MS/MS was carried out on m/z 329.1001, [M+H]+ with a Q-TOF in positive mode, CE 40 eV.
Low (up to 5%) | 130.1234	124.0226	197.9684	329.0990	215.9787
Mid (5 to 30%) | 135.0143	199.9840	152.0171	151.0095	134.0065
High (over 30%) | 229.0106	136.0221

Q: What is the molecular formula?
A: C14H20N2O3S2
Q: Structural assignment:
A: CN(C(CO)C(C)(C)C)S(=O)(=O)c1cnc2ccsc2c1
